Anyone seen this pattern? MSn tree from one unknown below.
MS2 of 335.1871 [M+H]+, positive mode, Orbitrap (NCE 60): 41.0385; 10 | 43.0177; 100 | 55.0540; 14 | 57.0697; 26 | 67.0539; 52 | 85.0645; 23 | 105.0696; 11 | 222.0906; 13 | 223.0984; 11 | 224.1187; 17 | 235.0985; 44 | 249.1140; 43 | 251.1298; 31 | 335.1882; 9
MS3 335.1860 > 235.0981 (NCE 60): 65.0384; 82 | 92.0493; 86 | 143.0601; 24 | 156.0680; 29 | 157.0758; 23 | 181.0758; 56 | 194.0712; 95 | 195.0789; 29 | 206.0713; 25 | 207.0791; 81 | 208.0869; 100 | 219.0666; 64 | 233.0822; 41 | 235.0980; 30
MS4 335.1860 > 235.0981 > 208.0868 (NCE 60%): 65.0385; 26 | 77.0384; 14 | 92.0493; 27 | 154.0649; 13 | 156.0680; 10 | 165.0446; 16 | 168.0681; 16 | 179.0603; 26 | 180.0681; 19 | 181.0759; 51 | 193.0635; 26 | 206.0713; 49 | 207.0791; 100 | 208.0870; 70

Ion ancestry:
C20H23N4O+ -(C6H12O)-> C14H11N4+ -(CHN)-> C13H10N3+
{"formula": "C20H22N4O", "smiles": "CCc1c(C)c(C#N)c2nc3ccccc3n2c1NCC1CCCO1"}
